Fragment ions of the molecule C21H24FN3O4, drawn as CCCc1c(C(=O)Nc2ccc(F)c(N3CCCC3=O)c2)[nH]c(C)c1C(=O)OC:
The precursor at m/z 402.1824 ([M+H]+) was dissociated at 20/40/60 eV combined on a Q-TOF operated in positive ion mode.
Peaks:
**strong (30-100%)** 176.071,370.157
**medium (5-30%)** 120.081,195.093
**weak (0-5%)** 77.039,91.054,148.076,150.092
Ion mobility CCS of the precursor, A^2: 198.2
